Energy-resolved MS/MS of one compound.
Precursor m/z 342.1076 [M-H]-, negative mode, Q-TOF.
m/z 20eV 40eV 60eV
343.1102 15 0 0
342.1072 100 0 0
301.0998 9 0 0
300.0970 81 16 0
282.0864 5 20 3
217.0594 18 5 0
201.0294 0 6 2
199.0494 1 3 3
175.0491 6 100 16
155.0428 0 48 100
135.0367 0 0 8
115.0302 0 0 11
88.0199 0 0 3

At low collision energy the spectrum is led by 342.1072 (C15H15F3N3O3-); at high energy, 155.0428 (C7H5F2N2-) takes over.
FRAGMENTS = 300.0970 C13H13F3N3O2-, 282.0864 C13H11F3N3O-, 217.0594 C9H8F3N2O-, 175.0491 C7H6F3N2-, 155.0428 C7H5F2N2-
FORMULA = C15H16F3N3O3
NAME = N-[2-acetamido-5-(trifluoromethyl)phenyl]-2-(2-oxopyrrolidin-1-yl)acetamide
SMILES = CC(=O)Nc1ccc(C(F)(F)F)cc1NC(=O)CN1CCCC1=O
